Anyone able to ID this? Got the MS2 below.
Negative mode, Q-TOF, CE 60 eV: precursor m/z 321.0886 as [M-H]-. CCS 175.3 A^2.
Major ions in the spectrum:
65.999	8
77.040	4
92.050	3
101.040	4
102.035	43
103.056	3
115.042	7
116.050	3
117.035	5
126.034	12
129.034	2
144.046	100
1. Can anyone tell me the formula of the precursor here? C18H13N2O4-
2. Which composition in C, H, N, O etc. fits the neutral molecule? C18H14N2O4
3. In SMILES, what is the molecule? O=C(Cc1cc(-c2ccccc2)on1)Nc1cccc(C(=O)O)c1
4. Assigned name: 3-[2-(5-phenyl-1,2-oxazol-3-yl)acetamido]benzoic acid
